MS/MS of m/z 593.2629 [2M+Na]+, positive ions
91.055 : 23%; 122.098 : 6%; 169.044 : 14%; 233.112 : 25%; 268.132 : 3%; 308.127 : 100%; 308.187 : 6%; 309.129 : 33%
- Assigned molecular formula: C17H19NO3
- Connectivity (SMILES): C#CCC(CO)NC(=O)c1oc2c(C)ccc(C)c2c1C
- Record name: N-(1-hydroxypent-4-yn-2-yl)-3,4,7-trimethyl-1-benzofuran-2-carboxamide
- Which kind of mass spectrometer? Bruker timsTOF Pro 2
- CE: 60 eV
- CCS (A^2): 233.9
